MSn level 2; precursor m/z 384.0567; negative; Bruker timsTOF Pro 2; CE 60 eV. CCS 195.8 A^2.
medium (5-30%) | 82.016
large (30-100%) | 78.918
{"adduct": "[M+HCOO]-", "formula": "C14H18BrN3O2", "smiles": "CCc1ccc(Br)cc1C(=O)N1CC(NC(=O)NC)C1", "name": "1-[1-(5-bromo-2-ethylbenzoyl)azetidin-3-yl]-3-methylurea"}
